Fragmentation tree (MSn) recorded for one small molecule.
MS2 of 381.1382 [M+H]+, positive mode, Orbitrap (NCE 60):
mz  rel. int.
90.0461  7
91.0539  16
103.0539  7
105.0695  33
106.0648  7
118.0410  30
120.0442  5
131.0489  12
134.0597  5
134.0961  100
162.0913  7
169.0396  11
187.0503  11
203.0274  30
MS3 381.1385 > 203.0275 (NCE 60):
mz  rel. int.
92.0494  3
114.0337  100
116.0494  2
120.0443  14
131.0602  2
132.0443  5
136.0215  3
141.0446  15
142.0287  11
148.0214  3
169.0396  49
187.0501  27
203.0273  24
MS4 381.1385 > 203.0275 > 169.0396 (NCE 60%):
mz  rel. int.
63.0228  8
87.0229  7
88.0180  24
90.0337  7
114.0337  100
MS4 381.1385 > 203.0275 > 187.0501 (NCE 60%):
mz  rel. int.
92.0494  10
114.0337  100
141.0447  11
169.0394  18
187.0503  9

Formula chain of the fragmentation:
C20H21N4O2S+ -(C10H14N2O)-> C10H7N2OS+ -(H2S)-> C10H5N2O+
Which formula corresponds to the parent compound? C20H20N4O2S. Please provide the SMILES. CN(C)C(=O)c1ccc(CNC(=O)c2ncsc2Nc2ccccc2)cc1.
